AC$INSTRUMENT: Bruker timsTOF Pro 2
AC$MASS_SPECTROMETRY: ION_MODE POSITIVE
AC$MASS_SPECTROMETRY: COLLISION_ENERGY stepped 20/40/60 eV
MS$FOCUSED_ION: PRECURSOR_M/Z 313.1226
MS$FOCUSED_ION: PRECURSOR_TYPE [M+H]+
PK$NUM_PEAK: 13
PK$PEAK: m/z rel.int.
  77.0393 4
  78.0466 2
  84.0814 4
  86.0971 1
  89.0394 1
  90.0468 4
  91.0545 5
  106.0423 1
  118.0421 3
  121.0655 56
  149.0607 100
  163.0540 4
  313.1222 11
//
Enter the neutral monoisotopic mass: 312.1144
Calculated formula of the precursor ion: C14H21N2O4S+
Fragment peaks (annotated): 149.0607 C9H9O2+, 121.0655 C8H9O+, 118.0421 C8H6O+, 91.0545 C7H7+, 90.0468 C7H6+, 84.0814 C5H10N+, 77.0393 C6H5+
Which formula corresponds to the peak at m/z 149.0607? C9H9O2+
Fragment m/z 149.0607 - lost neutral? C5H12N2O2S
Signature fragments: 91.0545 = benzyl/tropylium, 84.0814 = tetrahydropyridinium (piperidine type), 77.0393 = phenyl
Elemental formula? C14H20N2O4S
Calculate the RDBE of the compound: 6
Which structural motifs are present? ester; methoxy; sulfonamide; benzene ring; piperidine
Please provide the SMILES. COC(=O)c1ccc(CNS(=O)(=O)N2CCCCC2)cc1
